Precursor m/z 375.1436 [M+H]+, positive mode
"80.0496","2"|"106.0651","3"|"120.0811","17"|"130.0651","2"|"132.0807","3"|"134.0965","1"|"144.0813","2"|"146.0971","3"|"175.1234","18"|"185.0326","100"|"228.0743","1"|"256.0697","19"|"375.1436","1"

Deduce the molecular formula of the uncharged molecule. C19H17F3N4O
Precursor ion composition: C19H18F3N4O+
Assign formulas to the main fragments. 256.0697 C11H9F3N3O+, 185.0326 C8H4F3N2+, 175.1234 C11H15N2+, 120.0811 C8H10N+, 106.0651 C7H8N+
To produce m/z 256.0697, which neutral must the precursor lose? C8H9N
Suggested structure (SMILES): Fc1cc(-c2noc(CN3CCCC(c4ccncc4)C3)n2)cc(F)c1F
MS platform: Bruker timsTOF Pro 2
Which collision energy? 40 eV
CCS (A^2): 189.9
